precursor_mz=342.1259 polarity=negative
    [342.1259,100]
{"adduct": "[M-H]-", "neutral_mass": "343.1332", "formula": "C18H18FN3O3", "instrument": "Orbitrap ID-X", "collision_energy": "NCE 20"}
